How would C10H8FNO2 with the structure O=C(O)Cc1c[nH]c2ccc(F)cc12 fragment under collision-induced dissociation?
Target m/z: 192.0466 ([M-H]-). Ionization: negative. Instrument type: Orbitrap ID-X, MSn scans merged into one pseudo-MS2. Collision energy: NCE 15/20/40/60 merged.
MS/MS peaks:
192.0458 : 43; 148.0562 : 652; 146.0408 : 999; 126.0346 : 634; 49.0081 : 48
